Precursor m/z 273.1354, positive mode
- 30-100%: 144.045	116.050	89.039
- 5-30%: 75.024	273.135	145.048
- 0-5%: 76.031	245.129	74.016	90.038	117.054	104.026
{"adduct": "[M+H]+", "candidate_formulas": "C14H16N4O2 (+2.9 ppm), C10H21FO7 (+3.6 ppm), C14H24OS2 (+4.7 ppm), C9H16F4N4O (+7.7 ppm), C10H22ClFN2O3 (-8.0 ppm); 19 CHNOPSFCl formulas within 10 ppm", "formula": "C14H16N4O2", "rdbe": "9", "name": "1-{3-[(3R)-3-methoxypyrrolidine-1-carbonyl]phenyl}-1H-1,2,3-triazole", "smiles": "COC1CCN(C(=O)c2cccc(-n3ccnn3)c2)C1", "instrument": "Bruker timsTOF Pro 2", "collision_energy": "stepped 20/40/60 eV", "ccs": "166.7"}
